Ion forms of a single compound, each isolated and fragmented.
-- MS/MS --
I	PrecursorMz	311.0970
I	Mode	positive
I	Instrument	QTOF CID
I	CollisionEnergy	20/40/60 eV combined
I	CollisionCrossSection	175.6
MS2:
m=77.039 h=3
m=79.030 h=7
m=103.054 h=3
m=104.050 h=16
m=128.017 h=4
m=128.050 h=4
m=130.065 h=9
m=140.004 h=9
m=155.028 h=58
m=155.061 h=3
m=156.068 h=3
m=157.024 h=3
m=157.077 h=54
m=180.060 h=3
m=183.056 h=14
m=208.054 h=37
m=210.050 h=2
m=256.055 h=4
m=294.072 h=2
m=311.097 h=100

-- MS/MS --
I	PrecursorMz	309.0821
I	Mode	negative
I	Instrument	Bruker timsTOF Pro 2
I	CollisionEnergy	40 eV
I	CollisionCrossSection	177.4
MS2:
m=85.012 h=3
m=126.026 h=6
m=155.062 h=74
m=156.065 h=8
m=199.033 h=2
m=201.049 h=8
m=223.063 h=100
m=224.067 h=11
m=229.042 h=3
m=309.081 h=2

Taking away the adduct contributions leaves 310.0897 from 311.0970 as [M+H]+; 310.0894 from 309.0821 as [M-H]-.
formula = C16H14N4OS
fragments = from the [M+H]+ precursor, 183.056 C11H7N2O+; 157.077 C10H9N2+; 155.028 C6H7N2OS+; 140.004 C5H4N2OS+; 79.030 C4H3N2+
smiles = CCc1csc(NC(=O)c2cnc(-c3ccccc3)nc2)n1
